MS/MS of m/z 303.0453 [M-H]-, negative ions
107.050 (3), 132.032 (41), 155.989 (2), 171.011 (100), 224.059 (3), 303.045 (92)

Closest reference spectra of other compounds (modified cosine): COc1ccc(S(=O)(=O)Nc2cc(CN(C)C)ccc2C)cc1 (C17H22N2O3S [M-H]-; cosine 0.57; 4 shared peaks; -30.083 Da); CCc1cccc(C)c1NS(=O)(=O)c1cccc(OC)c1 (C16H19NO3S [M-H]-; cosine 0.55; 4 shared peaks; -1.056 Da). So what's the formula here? C14H12N2O4S. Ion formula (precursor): C14H11N2O4S-. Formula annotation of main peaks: 171.011 C7H7O3S-; 107.050 C7H7O-. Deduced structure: o1nc(NS(=O)(=O)c2ccc(OC)cc2)c2ccccc12. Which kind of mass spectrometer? Bruker timsTOF Pro 2. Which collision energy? 20 eV. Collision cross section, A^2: 169.6.
